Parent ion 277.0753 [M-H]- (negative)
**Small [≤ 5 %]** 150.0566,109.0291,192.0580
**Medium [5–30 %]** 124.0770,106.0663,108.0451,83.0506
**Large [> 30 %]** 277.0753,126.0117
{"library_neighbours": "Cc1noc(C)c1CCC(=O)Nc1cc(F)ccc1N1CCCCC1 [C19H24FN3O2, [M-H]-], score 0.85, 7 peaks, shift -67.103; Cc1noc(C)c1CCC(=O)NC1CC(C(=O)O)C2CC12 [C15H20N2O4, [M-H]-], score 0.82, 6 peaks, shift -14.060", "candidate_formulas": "C14H15ClN2O2 (+1.3 ppm), C7H17F2N2O5P (-6.3 ppm), C7H11F5N4O2 (+8.5 ppm); 37 CHNOPSFCl formulas within 10 ppm", "formula": "C14H15ClN2O2", "fragments": "150.0566 C8H8NO2-; 126.0117 C6H5ClN-; 124.0770 C7H10NO-; 108.0451 C6H6NO-; 106.0663 C7H8N-", "rdbe": "8", "smiles": "Cc1noc(C)c1CCC(=O)Nc1ccc(Cl)cc1", "name": "N-(4-chlorophenyl)-3-(3,5-dimethyl-1,2-oxazol-4-yl)propanamide", "instrument": "Bruker timsTOF Pro 2", "collision_energy": "stepped 20/40/60 eV", "ccs": "166.6"}
